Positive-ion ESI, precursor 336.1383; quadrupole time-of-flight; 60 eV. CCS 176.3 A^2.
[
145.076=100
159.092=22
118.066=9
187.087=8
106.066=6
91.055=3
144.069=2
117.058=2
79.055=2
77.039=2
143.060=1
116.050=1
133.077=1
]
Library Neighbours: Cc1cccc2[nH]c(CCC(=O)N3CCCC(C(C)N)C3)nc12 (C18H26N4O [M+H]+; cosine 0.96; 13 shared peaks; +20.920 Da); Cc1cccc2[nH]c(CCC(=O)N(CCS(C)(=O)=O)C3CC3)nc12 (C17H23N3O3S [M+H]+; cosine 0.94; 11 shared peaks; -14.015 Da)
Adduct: [M+H]+
Neutral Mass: 335.1304
Candidate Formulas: C16H18F5NO (+0.5 ppm), C16H21N3O3S (+2.0 ppm), C10H23F2N3O5S (-4.8 ppm), C13H23Cl2N5O (+9.1 ppm); 59 CHNOPSFCl formulas within 10 ppm
Formula: C16H21N3O3S
Fragments: 187.087 C11H11N2O+, 159.092 C10H11N2+, 145.076 C9H9N2+, 106.066 C7H8N+
Smiles: Cc1cccc2[nH]c(CCC(=O)NCC3CCCS3(=O)=O)nc12
